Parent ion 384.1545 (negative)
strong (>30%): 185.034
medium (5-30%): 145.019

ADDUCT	[M-H]-
FORMULA	C18H22F3N3O3
FRAGMENTS	185.034 C8H4F3N2-
GROUPS	amide; alcohol; pyridine; imidazole; trifluoromethyl
NAME	N-(1-cyclohexyl-1,3-dihydroxypropan-2-yl)-2-(trifluoromethyl)imidazo[1,2-a]pyridine-3-carboxamide
SMILES	c1ccn2c(C(=O)NC(CO)C(O)C3CCCCC3)c(C(F)(F)F)nc2c1
INSTRUMENT	Bruker timsTOF Pro 2
COLLISION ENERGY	60 eV
CCS	192.5
